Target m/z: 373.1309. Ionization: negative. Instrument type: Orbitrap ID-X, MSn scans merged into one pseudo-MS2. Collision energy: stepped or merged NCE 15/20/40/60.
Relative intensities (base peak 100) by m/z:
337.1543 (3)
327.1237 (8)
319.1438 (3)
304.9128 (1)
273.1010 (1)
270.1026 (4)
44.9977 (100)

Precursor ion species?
[M+HCOO]-
Which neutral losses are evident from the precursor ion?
CH2O2 (formic acid from the adduct) to 327.1237
Provide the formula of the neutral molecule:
C20H16N4O
Deduced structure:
CNC(=O)c1ccc(-c2cnc3cnc(-c4ccccc4)cn23)cc1
Q: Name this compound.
AZ32
